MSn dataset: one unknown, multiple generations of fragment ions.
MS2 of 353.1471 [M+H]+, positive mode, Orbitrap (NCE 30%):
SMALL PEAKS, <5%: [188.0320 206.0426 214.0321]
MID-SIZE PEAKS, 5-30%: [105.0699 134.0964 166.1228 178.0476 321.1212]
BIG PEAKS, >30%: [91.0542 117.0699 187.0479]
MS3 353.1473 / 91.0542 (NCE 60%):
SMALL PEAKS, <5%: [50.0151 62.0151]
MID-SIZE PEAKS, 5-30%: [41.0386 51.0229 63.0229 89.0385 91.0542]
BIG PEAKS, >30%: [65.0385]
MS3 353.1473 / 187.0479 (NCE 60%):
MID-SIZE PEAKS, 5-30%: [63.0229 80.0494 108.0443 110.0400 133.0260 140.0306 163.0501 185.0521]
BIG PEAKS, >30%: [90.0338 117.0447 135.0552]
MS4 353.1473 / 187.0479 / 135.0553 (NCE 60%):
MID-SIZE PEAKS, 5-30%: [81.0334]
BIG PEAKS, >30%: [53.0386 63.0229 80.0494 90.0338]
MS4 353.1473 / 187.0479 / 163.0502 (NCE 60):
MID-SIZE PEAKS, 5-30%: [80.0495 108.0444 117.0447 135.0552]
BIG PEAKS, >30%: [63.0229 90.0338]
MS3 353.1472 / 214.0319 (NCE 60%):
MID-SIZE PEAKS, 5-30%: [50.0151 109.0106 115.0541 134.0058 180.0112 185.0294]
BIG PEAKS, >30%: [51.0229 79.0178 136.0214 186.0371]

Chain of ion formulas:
C18H20F3N2O2+, minus C11H13F3N2O2 gives C7H7+
C18H20F3N2O2+, minus C10H14O2 gives C8H6F3N2+
Which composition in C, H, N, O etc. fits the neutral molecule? C18H19F3N2O2. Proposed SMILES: COCC(Cc1ccccc1)NC(=O)Cc1cccc(C(F)(F)F)n1.
